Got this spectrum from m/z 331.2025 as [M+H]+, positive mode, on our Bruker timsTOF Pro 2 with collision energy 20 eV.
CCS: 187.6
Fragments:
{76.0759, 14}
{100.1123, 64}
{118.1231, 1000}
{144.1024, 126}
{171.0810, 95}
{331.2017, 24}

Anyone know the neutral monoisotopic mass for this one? 330.1943
What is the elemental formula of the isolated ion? C19H27N2O3+
What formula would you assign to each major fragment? 171.0810 C12H11O+; 144.1024 C7H14NO2+; 118.1231 C6H16NO+; 100.1123 C6H14N+
How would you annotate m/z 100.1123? C6H14N+
For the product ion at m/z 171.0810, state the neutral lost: C7H16N2O2
Anyone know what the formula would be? C19H26N2O3
RDBE: 8
Substructures: alcohol, methoxy, urea, benzene ring
Compound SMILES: COc1ccc2cc(CNC(=O)N(CC(C)O)C(C)C)ccc2c1
